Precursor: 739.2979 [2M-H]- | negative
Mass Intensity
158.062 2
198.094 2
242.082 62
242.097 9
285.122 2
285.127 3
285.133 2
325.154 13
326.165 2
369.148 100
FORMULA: C20H22N2O5
RDBE: 11
GROUPS: carboxylic acid; amide; methoxy; aniline nitrogen; benzene ring; morpholine
SMILES: COc1cccc(Nc2ccccc2C(=O)N2CCOC(CC(=O)O)C2)c1
INSTRUMENT: Bruker timsTOF Pro 2
COLLISION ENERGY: 40 eV
CCS: 261.5
